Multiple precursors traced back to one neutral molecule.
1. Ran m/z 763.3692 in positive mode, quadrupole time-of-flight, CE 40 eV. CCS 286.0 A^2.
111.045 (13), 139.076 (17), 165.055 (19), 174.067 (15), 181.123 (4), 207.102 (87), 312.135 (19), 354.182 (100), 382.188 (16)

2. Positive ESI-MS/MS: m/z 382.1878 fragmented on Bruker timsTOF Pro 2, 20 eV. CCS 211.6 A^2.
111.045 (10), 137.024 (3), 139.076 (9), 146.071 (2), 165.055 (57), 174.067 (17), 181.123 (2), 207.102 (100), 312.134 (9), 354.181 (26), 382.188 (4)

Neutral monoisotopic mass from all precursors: 381.1810 from 763.3692 as [2M+H]+, 381.1805 from 382.1878 as [M+H]+.
Q: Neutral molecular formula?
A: C20H23N5O3
Q: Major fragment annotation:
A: from the [M+H]+ precursor, 207.102 C12H15O3+; 165.055 C9H9O3+; 139.076 C8H11O2+
Q: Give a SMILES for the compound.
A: CCCOc1ccc(C(=O)Nc2cc(-n3cnnn3)ccc2C)cc1OCC
Q: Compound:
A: 3-ethoxy-N-[2-methyl-5-(1H-1,2,3,4-tetrazol-1-yl)phenyl]-4-propoxybenzamide
